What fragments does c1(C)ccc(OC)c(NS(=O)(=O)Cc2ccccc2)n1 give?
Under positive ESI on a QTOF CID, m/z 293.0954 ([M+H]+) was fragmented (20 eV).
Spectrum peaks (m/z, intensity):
Large (above 30% of base peak): m/z 91.0549, 229.1342
Medium (5-30%): m/z 138.0795, 185.0385, 293.0964
Small (below 5%): m/z 137.0716
Collision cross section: 156.4
